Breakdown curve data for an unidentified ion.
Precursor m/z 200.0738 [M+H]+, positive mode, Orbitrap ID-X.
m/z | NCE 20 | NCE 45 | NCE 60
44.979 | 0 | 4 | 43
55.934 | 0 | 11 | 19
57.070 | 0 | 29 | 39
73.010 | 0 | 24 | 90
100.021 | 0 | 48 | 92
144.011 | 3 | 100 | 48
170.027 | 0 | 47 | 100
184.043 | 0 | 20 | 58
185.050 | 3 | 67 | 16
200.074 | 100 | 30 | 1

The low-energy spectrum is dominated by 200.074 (C9H14NO2S+), the high-energy spectrum by 170.027 (C7H8NO2S+).
Fragmentation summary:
185.050 C8H11NO2S+, 184.043 C8H10NO2S+, 170.027 C7H8NO2S+, 144.011 C5H6NO2S+, 100.021 C4H6NS+, 57.070 C4H9+
Best-fit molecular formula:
C9H13NO2S
In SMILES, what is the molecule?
CC(C)(C)c1nc(C)c(C(=O)O)s1
